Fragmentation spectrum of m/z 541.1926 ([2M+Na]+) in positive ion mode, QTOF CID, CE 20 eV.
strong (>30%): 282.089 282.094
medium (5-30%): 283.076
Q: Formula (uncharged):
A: C15H14FNO2
